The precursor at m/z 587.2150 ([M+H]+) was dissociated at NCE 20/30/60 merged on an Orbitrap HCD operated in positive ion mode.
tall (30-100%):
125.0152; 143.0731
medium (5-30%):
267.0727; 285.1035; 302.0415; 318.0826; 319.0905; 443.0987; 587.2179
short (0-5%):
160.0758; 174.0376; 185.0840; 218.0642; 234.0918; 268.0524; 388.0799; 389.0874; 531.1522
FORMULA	C34H35ClN2O3S
FRAGMENTS	443.0987 C26H20ClN2OS+; 143.0731 C10H9N+; 125.0152 C7H6Cl+
DIAGNOSTIC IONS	125.0152 = chlorobenzyl
CLASS	Organoheterocyclic compounds > Quinolines and derivatives
SMILES	CC(C)(C)Sc1c(CC(C)(C)C(=O)O)n(Cc2ccc(Cl)cc2)c2ccc(OCc3ccc4ccccc4n3)cc12
NAME	Quiflapon
